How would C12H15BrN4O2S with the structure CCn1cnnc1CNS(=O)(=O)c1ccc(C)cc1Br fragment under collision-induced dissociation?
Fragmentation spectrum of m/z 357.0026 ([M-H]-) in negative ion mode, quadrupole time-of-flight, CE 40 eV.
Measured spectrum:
High: 78.919 [Br-] | Mid: 69.046 247.938 [C7H7BrNO2S-]
